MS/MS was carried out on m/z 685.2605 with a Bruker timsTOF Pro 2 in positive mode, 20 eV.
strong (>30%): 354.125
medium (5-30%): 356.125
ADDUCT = [2M+Na]+
FORMULA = C17H21N3O2S
FRAGMENTS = 354.125 C17H21N3NaO2S+
